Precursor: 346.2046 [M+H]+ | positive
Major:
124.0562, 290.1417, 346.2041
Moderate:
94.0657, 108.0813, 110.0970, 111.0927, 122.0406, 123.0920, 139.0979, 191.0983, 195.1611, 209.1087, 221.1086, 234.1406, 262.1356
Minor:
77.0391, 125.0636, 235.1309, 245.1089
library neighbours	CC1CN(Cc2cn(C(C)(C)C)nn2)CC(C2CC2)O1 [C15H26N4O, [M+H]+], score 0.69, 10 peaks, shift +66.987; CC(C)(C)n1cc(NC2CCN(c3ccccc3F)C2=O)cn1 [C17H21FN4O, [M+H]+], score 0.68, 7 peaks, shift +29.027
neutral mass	345.1965
formula	C18H24FN5O
neutral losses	C4H8 (butene) to 290.1417
smiles	CN(Cc1cn(C(C)(C)C)nn1)C1CCN(c2ccccc2F)C1=O
instrument	Bruker timsTOF Pro 2
collision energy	stepped 20/40/60 eV
ccs	186.0
